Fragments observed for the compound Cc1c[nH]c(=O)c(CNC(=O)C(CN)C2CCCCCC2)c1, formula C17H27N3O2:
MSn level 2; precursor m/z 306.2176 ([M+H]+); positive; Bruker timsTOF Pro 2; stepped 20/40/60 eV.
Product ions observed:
m/z | 94.066 | 122.061 | 139.087 | 277.192 | 306.218
INTENSITY | 15 | 100 | 29 | 5 | 24
